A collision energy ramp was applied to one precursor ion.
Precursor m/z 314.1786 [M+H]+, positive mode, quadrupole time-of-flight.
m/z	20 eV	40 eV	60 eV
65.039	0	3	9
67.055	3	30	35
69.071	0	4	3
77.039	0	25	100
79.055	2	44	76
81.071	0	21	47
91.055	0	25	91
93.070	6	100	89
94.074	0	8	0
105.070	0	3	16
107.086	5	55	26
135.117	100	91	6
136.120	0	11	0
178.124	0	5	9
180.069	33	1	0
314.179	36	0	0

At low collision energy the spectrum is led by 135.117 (C10H15+); at high energy, 77.039 (C6H5+) takes over.
Can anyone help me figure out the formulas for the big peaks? 180.069 C6H14NO3S+, 135.117 C10H15+, 107.086 C8H11+, 105.070 C8H9+, 93.070 C7H9+, 91.055 C7H7+, 81.071 C6H9+, 79.055 C6H7+. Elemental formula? C16H27NO3S. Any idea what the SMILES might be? CC(C)CS(=O)(=O)CC(=O)NC1CC2CC1C1CCCC21. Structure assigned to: 2-(2-methylpropanesulfonyl)-N-{tricyclo[5.2.1.0,2,6]decan-8-yl}acetamide.
